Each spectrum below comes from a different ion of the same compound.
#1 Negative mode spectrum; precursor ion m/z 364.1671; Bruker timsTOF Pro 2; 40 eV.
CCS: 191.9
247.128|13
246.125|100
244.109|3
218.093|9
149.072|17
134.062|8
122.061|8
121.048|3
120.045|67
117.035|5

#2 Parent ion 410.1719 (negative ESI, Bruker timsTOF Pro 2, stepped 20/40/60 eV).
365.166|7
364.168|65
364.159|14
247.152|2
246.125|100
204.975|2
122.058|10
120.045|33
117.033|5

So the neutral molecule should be 365.1744 from 364.1671 as [M-H]-, 365.1737 from 410.1719 as [M+HCOO]-.
Chemical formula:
C21H23N3O3
What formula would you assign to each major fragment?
from the [M+HCOO]- precursor, 364.168 C21H22N3O3-; 246.125 C13H16N3O2-; 120.045 C7H6NO-; 117.033 C8H5O-
SMILES:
NC(=O)c1ccc(CNC(=O)C2CCCN2C(=O)Cc2ccccc2)cc1
